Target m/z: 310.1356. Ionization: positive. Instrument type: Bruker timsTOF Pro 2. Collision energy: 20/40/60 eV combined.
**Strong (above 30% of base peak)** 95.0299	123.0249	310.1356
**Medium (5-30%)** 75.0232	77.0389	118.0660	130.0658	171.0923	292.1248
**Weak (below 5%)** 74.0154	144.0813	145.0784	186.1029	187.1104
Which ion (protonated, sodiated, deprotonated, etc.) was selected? [M+H]+
Determine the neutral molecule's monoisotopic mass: 309.1277
Formula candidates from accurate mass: C15H17F2N3O2 (-1.8 ppm), C18H16FN3O (+1.9 ppm), C21H15N3 (+5.6 ppm), C14H22ClF2NO2 (-7.7 ppm), C15H20FN3OS (-9.0 ppm); 33 CHNOPSFCl formulas within 10 ppm
Which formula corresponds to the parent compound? C18H16FN3O
Elemental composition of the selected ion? C18H17FN3O+
Main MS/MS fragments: 292.1248 C18H15FN3+, 123.0249 C7H4FO+, 95.0299 C6H4F+, 77.0389 C6H5+, 75.0232 C6H3+
Which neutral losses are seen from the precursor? H2O (water) to 292.1248
Are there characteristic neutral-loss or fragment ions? 77.0389 = phenyl
Give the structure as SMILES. c1cc(F)cc(C(=O)Nc2c(C)nn(-c3ccccc3)c2C)c1
